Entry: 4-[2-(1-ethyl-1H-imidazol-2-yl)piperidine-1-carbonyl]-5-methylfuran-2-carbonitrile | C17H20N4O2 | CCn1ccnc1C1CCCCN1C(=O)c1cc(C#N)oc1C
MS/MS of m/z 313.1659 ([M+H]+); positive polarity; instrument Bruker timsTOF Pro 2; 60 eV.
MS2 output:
m/z (Th): 69.045; 78.034; 81.045; 82.053; 84.081; 95.060; 97.076; 106.053; 107.061; 109.076; 119.061; 120.068; 121.076; 133.076; 134.024; 135.092; 147.091
Rel. Int.: 6; 4; 8; 6; 6; 2; 7; 4; 9; 2; 7; 3; 13; 3; 100; 9; 3
